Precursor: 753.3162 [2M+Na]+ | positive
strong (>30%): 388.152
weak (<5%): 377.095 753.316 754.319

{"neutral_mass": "365.1627", "formula": "C22H23NO4", "fragments": "388.152 C22H23NNaO4+", "instrument": "Bruker timsTOF Pro 2", "collision_energy": "stepped 20/40/60 eV", "ccs": "266.4"}
